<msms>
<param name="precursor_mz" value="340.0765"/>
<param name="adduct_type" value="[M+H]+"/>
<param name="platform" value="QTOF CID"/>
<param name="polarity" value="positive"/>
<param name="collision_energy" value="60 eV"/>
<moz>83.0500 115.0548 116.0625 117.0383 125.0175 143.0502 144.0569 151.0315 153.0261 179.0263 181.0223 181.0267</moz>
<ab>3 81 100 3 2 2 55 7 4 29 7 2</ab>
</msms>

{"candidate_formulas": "C16H18ClNO3S (-1.1 ppm), C7H20ClFN5O3PS (-1.4 ppm), C17H10F5NO (+2.9 ppm), C12H11F2N7OS (-6.4 ppm), C14H15ClFN5S (-8.4 ppm); 91 CHNOPSFCl formulas within 10 ppm", "formula": "C16H18ClNO3S", "smiles": "c12cc(Cl)ccc1oc(C(C)NC(=O)C1(O)CCSCC1)c2"}
